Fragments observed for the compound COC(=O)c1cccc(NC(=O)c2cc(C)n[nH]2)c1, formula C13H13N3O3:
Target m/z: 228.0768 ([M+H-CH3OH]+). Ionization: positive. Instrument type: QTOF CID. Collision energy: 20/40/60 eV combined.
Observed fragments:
228.077,42.2 C12H10N3O2+
200.082,38.7 C11H10N3O+
182.071,9.2 C11H8N3+
173.071,8.8
159.055,9.8
131.061,18.8
109.040,100.0 C5H5N2O+
90.034,6.9 C6H4N+
